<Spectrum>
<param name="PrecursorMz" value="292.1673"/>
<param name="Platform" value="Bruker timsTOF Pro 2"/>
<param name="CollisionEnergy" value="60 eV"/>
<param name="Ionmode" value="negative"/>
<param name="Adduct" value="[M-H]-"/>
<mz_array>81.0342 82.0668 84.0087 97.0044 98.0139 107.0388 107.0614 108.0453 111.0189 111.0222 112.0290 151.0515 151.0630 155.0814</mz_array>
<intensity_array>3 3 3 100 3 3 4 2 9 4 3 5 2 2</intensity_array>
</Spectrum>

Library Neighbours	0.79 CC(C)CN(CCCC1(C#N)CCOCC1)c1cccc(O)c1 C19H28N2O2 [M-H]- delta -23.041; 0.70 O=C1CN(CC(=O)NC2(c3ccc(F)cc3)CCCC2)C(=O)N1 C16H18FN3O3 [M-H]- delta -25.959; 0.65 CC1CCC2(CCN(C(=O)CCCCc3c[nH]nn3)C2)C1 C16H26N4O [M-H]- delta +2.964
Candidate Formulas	C15H23N3O3 (+2.2 ppm), C10H24ClN7O (+5.1 ppm), C8H20FN9O2 (+7.4 ppm), C12H27N3O3S (-9.3 ppm); 13 CHNOPSFCl formulas within 10 ppm
Formula	C15H23N3O3
Groups	imide; urea
Smiles	CCC(C)C1NC(=O)N(CC(C)c2c(C)noc2C)C1=O
